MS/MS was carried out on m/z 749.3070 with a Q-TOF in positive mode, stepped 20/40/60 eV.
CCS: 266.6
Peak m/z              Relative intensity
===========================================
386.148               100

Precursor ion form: [2M+Na]+. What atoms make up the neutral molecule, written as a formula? C21H21N3O3. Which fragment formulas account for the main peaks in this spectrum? 386.148 C21H21N3NaO3+.
